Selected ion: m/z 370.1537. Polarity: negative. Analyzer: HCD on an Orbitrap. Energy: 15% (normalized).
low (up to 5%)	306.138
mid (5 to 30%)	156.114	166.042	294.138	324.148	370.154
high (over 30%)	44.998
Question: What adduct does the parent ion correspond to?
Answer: [M+HCOO]-
Question: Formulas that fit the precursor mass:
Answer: C16H24ClN3O2 (-0.6 ppm), C14H20FN5O3 (+1.5 ppm), C11H21F2N5O4 (-2.0 ppm); 13 CHNOPSFCl formulas within 5 ppm
Question: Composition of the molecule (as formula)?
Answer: C16H24ClN3O2
Question: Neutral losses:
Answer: CH2O2 (formic acid from the adduct) to 324.148
Question: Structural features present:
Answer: alcohol; primary amine; urea; benzene ring; aryl chloride
Question: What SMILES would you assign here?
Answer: NC1CCCC1CNC(=O)NCC(CO)c1ccc(Cl)cc1
